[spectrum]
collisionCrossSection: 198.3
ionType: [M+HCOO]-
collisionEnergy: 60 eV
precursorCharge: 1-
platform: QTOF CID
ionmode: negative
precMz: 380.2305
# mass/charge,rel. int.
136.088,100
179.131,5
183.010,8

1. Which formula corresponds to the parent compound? C17H29N5O2
2. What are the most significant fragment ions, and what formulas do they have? 179.131 C9H15N4-; 136.088 C7H10N3-
3. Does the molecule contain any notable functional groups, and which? urea
4. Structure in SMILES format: CC(C)c1nnc2n1CCN(C(=O)NCC1CC(C)(C)CO1)C2C
